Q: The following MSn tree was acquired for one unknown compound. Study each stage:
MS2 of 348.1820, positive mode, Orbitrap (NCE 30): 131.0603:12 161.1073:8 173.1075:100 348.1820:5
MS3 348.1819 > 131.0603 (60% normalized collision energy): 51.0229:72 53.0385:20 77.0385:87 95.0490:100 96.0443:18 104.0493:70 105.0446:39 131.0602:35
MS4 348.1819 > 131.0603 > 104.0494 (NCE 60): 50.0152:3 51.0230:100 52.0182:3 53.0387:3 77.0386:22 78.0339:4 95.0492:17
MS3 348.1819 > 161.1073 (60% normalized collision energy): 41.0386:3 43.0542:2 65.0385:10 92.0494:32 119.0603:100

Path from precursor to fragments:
C20H22N5O+ -(C12H15N3O)-> C8H7N2+ -(CHN)-> C7H6N+
C20H22N5O+ -(C10H9N3O)-> C10H13N2+
{"adduct": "[M+H]+", "formula": "C20H21N5O", "smiles": "CC(C)n1cnc2cc(CNC(=O)c3nn(C)c4ccccc34)ccc21", "name": "1-METHYL-N-{[1-(PROPAN-2-YL)-1H-1,3-BENZODIAZOL-5-YL]METHYL}-1H-INDAZOLE-3-CARBOXAMIDE"}
